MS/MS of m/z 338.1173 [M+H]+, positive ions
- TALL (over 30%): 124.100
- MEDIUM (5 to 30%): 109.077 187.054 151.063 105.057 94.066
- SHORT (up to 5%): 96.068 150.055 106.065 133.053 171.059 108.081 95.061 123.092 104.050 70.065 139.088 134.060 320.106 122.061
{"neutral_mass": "337.1096", "candidate_formulas": "C15H19N3O4S (+1.2 ppm), C20H16FNO3 (-4.1 ppm), C14H22Cl2FN3O (-7.0 ppm), C9H19ClF3N5O3 (-8.4 ppm); 67 CHNOPSFCl formulas within 10 ppm", "formula": "C15H19N3O4S", "smiles": "CCn1nc(C)c(S(=O)(=O)Nc2cccc(C(=O)O)c2C)c1C", "name": "3-(1-ethyl-3,5-dimethyl-1H-pyrazole-4-sulfonamido)-2-methylbenzoic acid", "instrument": "Bruker timsTOF Pro 2", "collision_energy": "40 eV", "ccs": "171.1"}
